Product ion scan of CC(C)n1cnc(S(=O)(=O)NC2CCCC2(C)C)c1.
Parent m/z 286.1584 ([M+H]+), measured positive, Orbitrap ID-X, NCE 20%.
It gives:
55.0543[44] "C4H7+"
97.1012[159] "C7H13+"
148.0176[21] "C3H6N3O2S+"
190.0645[1000] "C6H12N3O2S+"
191.0486[108]
286.1584[256] "C13H24N3O2S+"
